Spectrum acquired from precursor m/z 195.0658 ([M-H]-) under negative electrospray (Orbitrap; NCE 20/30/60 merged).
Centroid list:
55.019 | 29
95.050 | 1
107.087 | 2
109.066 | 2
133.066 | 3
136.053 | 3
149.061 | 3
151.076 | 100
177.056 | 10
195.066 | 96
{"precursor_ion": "C10H11O4-", "fragments": "177.056 C10H9O3-; 151.076 C9H11O2-; 136.053 C8H8O2-", "formula": "C10H12O4", "class": "Benzene and substituted derivatives / Benzoic acids and derivatives", "np_class": "Shikimates and Phenylpropanoids; Phenolic acids (C6-C1)", "groups": "carboxylic acid, phenol, benzene ring", "smiles": "Cc1c(C)c(C(=O)O)c(O)c(C)c1O", "name": "2,4-dihydroxy-3,5,6-trimethylbenzoic acid", "reported_from": "Umbelopsis ramanniana, Aspergillus nidulans"}
